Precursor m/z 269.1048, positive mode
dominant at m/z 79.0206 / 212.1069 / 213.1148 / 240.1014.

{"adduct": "[M]+", "formula": "C16H15NO3", "precursor_ion": "C16H15NO3+", "fragments": "240.1014 C15H14NO2+, 213.1148 C14H15NO+, 212.1069 C14H14NO+", "smiles": "O=Cc1cc2cc3c4c(c2oc1=O)CCCN4CCC3", "instrument": "Orbitrap ID-X", "collision_energy": "NCE 60"}
